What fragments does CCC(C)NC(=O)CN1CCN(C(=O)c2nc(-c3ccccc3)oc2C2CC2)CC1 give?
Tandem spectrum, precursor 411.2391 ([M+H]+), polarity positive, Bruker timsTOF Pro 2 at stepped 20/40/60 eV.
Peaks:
# Abundant (30-100%)
184.077, 212.072, 310.155, 411.240
# Less abundant (5-30%)
99.092, 104.050, 156.082, 255.114
CCS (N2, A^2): 217.7
